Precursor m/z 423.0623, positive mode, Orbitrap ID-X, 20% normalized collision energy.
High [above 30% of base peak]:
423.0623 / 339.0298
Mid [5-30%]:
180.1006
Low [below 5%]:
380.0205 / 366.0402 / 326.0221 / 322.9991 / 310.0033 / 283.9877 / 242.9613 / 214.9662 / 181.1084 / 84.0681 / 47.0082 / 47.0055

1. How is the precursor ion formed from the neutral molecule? [M+H]+
2. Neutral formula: C18H16Cl2N4O4
3. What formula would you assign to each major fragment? 339.0298 C15H13Cl2N2O3+, 181.1084 C8H13N4O+, 180.1006 C8H12N4O+
4. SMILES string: Cc1nonc1CN1CCN(C(=O)c2cc(=O)c3cc(Cl)cc(Cl)c3o2)CC1
